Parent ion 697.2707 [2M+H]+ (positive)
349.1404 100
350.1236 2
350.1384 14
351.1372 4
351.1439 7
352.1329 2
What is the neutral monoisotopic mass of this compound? 348.1308
Formula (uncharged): C18H21FN2O2S
MS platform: Bruker timsTOF Pro 2
Which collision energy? 20 eV
Collision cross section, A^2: 257.3
